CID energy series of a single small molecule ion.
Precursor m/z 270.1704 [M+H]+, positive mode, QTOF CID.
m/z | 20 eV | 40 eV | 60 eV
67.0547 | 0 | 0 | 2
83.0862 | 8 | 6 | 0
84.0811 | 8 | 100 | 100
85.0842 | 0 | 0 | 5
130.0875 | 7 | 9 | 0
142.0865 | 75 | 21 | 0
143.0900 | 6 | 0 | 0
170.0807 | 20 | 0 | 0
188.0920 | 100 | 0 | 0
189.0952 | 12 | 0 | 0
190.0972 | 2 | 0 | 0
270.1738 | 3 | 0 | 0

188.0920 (C8H14NO4+) is most intense at low collision energy but is overtaken by 84.0811 (C5H10N+) at high collision energy.
Which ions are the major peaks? 188.0920 C8H14NO4+, 170.0807 C8H12NO3+, 142.0865 C7H12NO2+, 84.0811 C5H10N+. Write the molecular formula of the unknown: C14H23NO4. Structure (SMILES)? O=C(O)C1CCCCN1C(=O)COC1CCCCC1.
